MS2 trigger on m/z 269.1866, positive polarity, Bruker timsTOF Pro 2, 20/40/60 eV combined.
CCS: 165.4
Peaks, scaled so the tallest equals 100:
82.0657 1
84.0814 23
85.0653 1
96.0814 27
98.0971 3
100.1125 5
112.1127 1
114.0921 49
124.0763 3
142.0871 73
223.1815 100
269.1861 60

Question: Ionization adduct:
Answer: [M+H]+
Question: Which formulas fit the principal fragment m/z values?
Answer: 223.1815 C13H23N2O+, 142.0871 C7H12NO2+, 114.0921 C6H12NO+, 100.1125 C6H14N+, 96.0814 C6H10N+, 84.0814 C5H10N+
Question: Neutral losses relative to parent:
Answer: CH2O2 (formic acid (or H2O + CO)) to 223.1815
Question: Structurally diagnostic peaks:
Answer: 84.0814 = tetrahydropyridinium (piperidine type)
Question: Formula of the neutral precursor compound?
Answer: C14H24N2O3
Question: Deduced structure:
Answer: C(=O)(O)C1(C)CCCN1CC(=O)N1CCC(C)CC1
